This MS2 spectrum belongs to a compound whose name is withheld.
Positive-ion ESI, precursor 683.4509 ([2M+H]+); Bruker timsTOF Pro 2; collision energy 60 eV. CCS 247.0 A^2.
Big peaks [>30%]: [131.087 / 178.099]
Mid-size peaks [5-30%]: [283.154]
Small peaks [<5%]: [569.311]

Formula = C19H27N5O
Smiles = CC(C)Nc1cccc(CNC(=O)N2CCCc3c(cnn3C)C2)c1
